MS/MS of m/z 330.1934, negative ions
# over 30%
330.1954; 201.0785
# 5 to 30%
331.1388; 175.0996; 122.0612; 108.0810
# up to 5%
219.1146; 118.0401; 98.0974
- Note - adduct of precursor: [M-H]-
- Neutral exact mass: 331.2008
- Anyone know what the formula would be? C17H25N5O2
- Peak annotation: 201.0785 C10H9N4O-; 175.0996 C9H11N4-; 122.0612 C7H8NO-; 118.0401 C6H4N3-; 108.0810 C7H10N-
- Resolved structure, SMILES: CCC1(C)CN(C(=O)NCCCc2nnc3ccccn23)CCO1
- MS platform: Bruker timsTOF Pro 2
- CE: 20/40/60 eV combined
- Collision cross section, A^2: 183.3
